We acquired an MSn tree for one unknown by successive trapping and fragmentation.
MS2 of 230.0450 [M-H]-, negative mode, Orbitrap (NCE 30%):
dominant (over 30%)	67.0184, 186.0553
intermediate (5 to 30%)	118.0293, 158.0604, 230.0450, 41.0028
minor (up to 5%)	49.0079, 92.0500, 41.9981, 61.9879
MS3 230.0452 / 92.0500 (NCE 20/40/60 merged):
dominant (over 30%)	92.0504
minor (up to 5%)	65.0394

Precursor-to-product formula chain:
C12H8NO4-, minus C6H2O4 gives C6H6N-
- What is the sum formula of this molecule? C12H9NO4
- Structure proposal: O=C(Nc1ccccc1C(=O)O)c1ccco1
- Name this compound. 2-(furan-2-amido)benzoic acid
